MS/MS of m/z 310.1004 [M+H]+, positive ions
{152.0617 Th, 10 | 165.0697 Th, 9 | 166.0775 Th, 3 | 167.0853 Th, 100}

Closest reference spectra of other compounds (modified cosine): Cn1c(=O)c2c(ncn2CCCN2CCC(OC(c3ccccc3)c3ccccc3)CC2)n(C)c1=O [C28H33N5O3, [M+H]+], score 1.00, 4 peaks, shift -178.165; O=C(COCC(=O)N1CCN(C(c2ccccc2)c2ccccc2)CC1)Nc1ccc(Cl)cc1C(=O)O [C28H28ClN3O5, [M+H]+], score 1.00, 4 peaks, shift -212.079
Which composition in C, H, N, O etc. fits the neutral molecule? C17H15N3OS
Give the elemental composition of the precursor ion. C17H16N3OS+
How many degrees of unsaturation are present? 12
Deduced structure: Cn1cnnc1SCc1ccc(C(=O)c2ccccc2)cc1
What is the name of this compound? (4-{[(4-methyl-4H-1,2,4-triazol-3-yl)sulfanyl]methyl}phenyl)(phenyl)methanone
Instrument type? Orbitrap ID-X
Energy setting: NCE 60%
